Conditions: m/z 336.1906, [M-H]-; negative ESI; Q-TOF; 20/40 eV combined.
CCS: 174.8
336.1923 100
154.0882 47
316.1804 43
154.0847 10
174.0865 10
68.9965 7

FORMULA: C15H26F3N3O2
SMILES: O=C(NC1CCCC1CCO)N1CCCN(CC(F)(F)F)CC1
